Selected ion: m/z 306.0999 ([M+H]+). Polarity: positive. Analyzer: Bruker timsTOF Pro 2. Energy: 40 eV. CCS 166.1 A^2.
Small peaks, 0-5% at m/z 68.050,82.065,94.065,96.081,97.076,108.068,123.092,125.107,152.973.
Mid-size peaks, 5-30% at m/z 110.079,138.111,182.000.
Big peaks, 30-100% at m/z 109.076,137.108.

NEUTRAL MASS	305.0922
FORMULA	C11H14F3N5S
PRECURSOR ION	C11H15F3N5S+
NAME	N-[(1-ethyl-3,5-dimethyl-1H-pyrazol-4-yl)methyl]-5-(trifluoromethyl)-1,3,4-thiadiazol-2-amine
SMILES	CCn1nc(C)c(CNc2nnc(C(F)(F)F)s2)c1C
